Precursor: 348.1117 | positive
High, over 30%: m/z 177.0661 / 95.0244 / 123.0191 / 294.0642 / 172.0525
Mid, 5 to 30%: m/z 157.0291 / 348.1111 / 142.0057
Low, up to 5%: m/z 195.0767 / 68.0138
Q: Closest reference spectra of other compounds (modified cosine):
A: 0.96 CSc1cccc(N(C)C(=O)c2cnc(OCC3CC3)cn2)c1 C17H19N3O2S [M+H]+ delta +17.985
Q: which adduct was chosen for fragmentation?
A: [M+H]+
Q: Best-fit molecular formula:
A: C17H18ClN3O3
Q: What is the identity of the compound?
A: N-(5-chloro-2-methoxyphenyl)-5-(cyclopropylmethoxy)-N-methylpyrazine-2-carboxamide
Q: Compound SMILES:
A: COc1ccc(Cl)cc1N(C)C(=O)c1cnc(OCC2CC2)cn1
Q: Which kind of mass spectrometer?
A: Bruker timsTOF Pro 2
Q: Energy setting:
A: stepped 20/40/60 eV
Q: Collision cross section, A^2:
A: 182.2
